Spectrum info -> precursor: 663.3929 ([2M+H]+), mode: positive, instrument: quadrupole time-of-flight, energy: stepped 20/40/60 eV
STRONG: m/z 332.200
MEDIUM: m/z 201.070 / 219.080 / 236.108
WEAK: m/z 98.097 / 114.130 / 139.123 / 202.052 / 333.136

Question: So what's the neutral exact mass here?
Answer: 331.1930
Question: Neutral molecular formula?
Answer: C15H29N3O3S
Question: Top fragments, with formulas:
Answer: 332.200 C15H30N3O3S+
Question: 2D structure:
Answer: CC1CCC(NS(=O)(=O)CC(=O)N2CCC(N)CC2C)CC1
Question: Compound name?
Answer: 2-(4-amino-2-methylpiperidin-1-yl)-N-(4-methylcyclohexyl)-2-oxoethane-1-sulfonamide
